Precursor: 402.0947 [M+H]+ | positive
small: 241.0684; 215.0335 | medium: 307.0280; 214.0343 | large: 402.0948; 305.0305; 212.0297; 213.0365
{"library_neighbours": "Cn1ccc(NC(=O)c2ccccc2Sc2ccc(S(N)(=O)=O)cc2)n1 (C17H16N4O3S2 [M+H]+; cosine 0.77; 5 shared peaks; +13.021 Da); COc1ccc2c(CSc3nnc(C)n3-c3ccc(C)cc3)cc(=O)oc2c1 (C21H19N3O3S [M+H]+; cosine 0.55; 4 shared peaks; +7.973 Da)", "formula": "C19H19N3O3S2", "fragments": "305.0305 C15H13O3S2+", "smiles": "CCS(=O)(=O)c1ccc(Sc2ccccc2C(=O)Nc2cnn(C)c2)cc1", "instrument": "Bruker timsTOF Pro 2", "collision_energy": "20 eV", "ccs": "181.6"}
